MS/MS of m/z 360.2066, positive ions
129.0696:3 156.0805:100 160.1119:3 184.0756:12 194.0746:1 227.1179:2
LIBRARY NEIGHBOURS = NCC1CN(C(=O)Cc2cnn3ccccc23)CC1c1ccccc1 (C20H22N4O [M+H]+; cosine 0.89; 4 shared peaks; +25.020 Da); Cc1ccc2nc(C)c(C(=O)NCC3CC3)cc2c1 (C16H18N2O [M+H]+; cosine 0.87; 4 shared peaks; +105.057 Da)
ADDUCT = [M+H]+
NEUTRAL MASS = 359.1998
CANDIDATE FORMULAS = C15H26F5N3O (-0.8 ppm), C13H31F2N5S2 (+1.2 ppm), C23H25N3O (-1.2 ppm), C17H30ClF4N (-2.7 ppm), C12H27F2N5O5 (+3.6 ppm); 18 CHNOPSFCl formulas within 5 ppm
FORMULA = C23H25N3O
FRAGMENTS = 184.0756 C12H10NO+, 160.1119 C11H14N+, 156.0805 C11H10N+
RDBE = 13
SMILES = O=C(Cc1cccn1-c1ccccc1)NCCN1CCc2ccccc2C1
NAME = 2-(1-PHENYL-1H-PYRROL-2-YL)-N-[2-(1,2,3,4-TETRAHYDROISOQUINOLIN-2-YL)ETHYL]ACETAMIDE
INSTRUMENT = Orbitrap ID-X
COLLISION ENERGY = NCE 60
